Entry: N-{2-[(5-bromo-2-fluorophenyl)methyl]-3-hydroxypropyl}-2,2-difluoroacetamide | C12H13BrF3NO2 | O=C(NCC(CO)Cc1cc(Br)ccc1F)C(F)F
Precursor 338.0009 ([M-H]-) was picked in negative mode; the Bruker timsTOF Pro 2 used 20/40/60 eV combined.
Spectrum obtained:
78.919 <50>; 94.011 <46>; 94.995 <83>; 134.043 <22>; 170.945 <5>; 210.976 <12>; 237.987 <4>; 240.003 <3>; 287.984 <3>; 317.995 <100>; 338.001 <55>
Collision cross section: 163.4
